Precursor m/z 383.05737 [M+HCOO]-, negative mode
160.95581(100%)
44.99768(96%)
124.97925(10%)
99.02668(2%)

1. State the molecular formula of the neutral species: C16H16Cl2N2O2
2. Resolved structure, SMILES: O=C(CCCOc1ccc(Cl)cc1Cl)NCc1ccncc1
3. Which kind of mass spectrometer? Orbitrap ID-X
4. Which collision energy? NCE 60%
